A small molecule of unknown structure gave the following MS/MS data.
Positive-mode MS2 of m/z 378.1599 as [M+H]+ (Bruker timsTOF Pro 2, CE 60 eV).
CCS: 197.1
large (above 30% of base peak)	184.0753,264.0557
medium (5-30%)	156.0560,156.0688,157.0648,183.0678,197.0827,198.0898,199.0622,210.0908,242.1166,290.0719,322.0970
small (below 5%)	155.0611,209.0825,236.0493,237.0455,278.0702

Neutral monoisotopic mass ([M+H]+): 378.1599 - 1.0073 = 377.1526 Da
Taking C17H23N5O3S from the 93 candidates at 10 ppm (+1.2 ppm error, RDBE 9).
Here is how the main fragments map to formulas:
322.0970 C13H16N5O3S+, loss of butene (C4H8)
290.0719 C12H12N5O2S+, loss of C5H12O
264.0557 C10H10N5O2S+, loss of C7H14O
Annotation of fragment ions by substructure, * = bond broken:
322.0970 *n1cc(-c2nc3cc(S(N)(=O)=O)ccc3n2CCOC)cn1
290.0719 *CCn1c(-c2cnn(*)c2)nc2cc(S(N)(=O)=O)ccc21
264.0557 *n1cc(-c2nc3cc(S(N)(=O)=O)ccc3n2*)cn1
What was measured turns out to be c12ccc(S(N)(=O)=O)cc1nc(-c1cnn(C(C)(C)C)c1)n2CCOC, i.e. C17H23N5O3S.
